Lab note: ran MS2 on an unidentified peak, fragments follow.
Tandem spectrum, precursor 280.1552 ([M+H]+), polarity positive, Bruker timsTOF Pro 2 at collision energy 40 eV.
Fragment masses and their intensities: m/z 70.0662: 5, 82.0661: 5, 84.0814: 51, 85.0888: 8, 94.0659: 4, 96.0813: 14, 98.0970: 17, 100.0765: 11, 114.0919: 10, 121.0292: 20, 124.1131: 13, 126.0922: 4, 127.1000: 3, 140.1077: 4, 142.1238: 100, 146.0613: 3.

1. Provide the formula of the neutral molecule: C15H21NO4
2. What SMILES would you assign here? CC1CN(CCOc2ccccc2C(=O)O)CC(C)O1
